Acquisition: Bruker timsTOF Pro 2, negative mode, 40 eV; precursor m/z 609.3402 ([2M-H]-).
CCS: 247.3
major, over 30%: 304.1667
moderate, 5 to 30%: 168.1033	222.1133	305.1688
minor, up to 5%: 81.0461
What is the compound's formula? C16H23N3O3. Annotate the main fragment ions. 304.1667 C16H22N3O3-; 222.1133 C12H16NO3-; 168.1033 C9H14NO2-. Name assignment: 1-[3-(4-methyl-1H-pyrazol-1-yl)propanoyl]-octahydro-1H-cyclopenta[b]pyridine-4-carboxylic acid. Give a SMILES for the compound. Cc1cnn(CCC(=O)N2CCC(C(=O)O)C3CCCC32)c1.
